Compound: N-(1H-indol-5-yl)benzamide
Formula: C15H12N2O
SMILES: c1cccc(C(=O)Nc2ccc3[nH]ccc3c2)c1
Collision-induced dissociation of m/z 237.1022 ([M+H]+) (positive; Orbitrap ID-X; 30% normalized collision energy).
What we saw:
105.0332(100) (C7H5O+)
131.0602(11) (C8H7N2+)
134.0598(11)
219.0921(5) (C15H11N2+)
237.1026(20) (C15H13N2O+)
